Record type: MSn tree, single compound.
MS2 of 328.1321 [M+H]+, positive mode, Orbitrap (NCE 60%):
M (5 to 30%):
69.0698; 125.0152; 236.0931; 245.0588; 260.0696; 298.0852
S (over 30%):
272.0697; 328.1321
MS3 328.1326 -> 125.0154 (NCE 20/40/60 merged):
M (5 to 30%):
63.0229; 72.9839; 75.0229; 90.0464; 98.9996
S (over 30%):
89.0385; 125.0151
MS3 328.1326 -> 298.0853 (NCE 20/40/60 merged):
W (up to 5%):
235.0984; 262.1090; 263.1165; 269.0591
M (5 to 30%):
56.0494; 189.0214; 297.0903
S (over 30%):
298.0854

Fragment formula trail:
C17H19ClN5+ -(C10H13N5)-> C7H6Cl+
C17H19ClN5+ -(C2H6)-> C15H13ClN5+
{"formula": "C17H18ClN5", "smiles": "Cc1cc(Cl)ccc1-n1ncc2c(N3CCCCC3)ncnc21"}
